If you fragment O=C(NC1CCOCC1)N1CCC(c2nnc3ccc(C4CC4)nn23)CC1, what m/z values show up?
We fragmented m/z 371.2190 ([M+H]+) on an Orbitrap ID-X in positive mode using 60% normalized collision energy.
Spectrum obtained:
tall (30-100%):
187.0977 [C10H11N4+], 227.1290 [C13H15N4+], 270.1346 [C14H16N5O+]
medium (5-30%):
82.0650 [C5H8N+], 134.0713, 159.0665 [C8H7N4+], 161.0821 [C8H9N4+], 174.1026, 185.0821 [C10H9N4+], 199.0977 [C11H11N4+], 230.1034 [C11H12N5O+], 244.1555 [C13H18N5+]
